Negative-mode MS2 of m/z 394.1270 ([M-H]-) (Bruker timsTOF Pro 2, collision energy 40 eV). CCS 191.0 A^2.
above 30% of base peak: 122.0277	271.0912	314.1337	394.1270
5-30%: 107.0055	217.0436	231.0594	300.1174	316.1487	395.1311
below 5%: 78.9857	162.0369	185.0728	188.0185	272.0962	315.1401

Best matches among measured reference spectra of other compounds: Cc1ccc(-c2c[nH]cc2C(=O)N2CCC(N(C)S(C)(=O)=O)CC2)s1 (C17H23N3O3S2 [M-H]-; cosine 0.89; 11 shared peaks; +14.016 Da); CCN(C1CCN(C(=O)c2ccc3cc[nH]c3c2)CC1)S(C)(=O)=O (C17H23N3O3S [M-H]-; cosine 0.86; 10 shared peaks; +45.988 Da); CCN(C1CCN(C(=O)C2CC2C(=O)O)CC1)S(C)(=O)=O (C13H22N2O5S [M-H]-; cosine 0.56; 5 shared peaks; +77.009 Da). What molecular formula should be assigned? C18H25N3O3S2. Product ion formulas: 314.1337 C17H20N3OS-, 300.1174 C16H18N3OS-, 271.0912 C15H15N2OS-, 231.0594 C12H11N2OS-, 122.0277 C3H8NO2S-. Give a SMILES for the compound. CCN(C1CCN(C(=O)c2c[nH]cc2-c2ccc(C)s2)CC1)S(C)(=O)=O.
